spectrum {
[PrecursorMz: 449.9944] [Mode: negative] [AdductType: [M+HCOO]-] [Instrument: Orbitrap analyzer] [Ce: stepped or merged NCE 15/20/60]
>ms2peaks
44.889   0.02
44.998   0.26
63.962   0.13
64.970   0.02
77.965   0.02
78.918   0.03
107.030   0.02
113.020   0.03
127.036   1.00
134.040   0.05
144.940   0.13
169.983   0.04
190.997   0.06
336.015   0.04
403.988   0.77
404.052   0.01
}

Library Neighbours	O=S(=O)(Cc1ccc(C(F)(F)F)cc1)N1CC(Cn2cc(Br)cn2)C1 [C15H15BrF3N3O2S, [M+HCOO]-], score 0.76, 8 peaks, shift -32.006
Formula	C14H14BrF2N3O2S
Fragments	403.988 C14H13BrF2N3O2S-; 63.962 O2S-
Groups	sulfonamide, benzene ring, pyrazole, aryl fluoride, aryl bromide
Smiles	O=S(=O)(Cc1cc(F)ccc1F)N1CC(Cn2cc(Br)cn2)C1
